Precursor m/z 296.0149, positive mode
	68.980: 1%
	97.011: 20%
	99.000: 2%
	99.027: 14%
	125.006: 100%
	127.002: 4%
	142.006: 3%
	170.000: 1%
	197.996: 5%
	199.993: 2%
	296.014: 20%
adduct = [M+H]+
neutral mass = 295.0070
formula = C13H10ClNO3S
fragments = 125.006 C6H5OS+; 99.027 C5H7S+; 97.011 C5H5S+
smiles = Cc1cscc1C(=O)Nc1ccc(C(=O)O)c(Cl)c1
instrument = Bruker timsTOF Pro 2
collision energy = stepped 20/40/60 eV
ccs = 167.8
